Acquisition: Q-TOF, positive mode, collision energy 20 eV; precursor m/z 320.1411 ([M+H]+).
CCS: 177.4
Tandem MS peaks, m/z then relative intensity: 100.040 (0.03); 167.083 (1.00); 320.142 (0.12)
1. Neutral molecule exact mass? 319.1332
2. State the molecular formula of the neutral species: C16H18FN3O3
3. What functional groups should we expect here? amide, benzene ring, aryl fluoride
4. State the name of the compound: 1-(6-fluoro-3,4-dihydro-2H-1,4-benzoxazin-4-yl)-3-[5-(propan-2-yl)-1,3,4-oxadiazol-2-yl]propan-1-one
5. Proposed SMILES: CC(C)c1nnc(CCC(=O)N2CCOc3ccc(F)cc32)o1
